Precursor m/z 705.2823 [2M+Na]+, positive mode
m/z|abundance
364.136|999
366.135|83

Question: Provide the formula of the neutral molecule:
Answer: C17H24FNO3S
Question: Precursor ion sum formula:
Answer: C34H48F2N2NaO6S2+
Question: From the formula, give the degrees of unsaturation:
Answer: 6
Question: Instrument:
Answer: Bruker timsTOF Pro 2
Question: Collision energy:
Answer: 20 eV
Question: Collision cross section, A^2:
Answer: 255.1
